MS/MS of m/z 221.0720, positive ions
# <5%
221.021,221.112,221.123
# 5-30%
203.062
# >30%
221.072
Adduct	[M+H]+
Candidate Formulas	C11H9FN2O2 (-0.4 ppm), C8H13ClF4 (+2.4 ppm), C12H13O2P (-2.7 ppm), C13H13ClO (-3.5 ppm), C6H10ClFN6 (+3.5 ppm); 7 CHNOPSFCl formulas within 5 ppm
Formula	C11H9FN2O2
Fragments	203.062 C11H8FN2O+
Neutral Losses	H2O (water) to 203.062
Smiles	Cn1cncc1-c1cc(F)ccc1C(=O)O
Instrument	Orbitrap ID-X
Collision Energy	20% (normalized)
